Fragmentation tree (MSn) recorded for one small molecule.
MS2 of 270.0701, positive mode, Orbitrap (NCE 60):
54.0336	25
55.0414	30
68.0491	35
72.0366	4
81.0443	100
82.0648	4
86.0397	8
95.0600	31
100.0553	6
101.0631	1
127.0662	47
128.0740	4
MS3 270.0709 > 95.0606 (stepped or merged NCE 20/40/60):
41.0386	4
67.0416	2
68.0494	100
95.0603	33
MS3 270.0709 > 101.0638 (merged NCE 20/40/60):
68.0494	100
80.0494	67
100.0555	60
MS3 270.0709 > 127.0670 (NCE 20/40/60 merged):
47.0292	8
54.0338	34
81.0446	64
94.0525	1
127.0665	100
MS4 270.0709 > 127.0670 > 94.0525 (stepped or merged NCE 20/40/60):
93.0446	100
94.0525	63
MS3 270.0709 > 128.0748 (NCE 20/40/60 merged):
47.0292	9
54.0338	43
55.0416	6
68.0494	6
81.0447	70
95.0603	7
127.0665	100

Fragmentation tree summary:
C11H13FN3O2S+ -(C6H6FNO2S)-> C5H7N2+
C11H13FN3O2S+ -(C5H5NO2S)-> C6H8FN2+ -(CH2F)-> C5H6N2+
C11H13FN3O2S+ -(C5H4NO2S)-> C6H9FN2+
{"adduct": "[M+H]+", "formula": "C11H12FN3O2S", "smiles": "O=S(=O)(Cc1cnn(CCF)c1)c1ccccn1"}
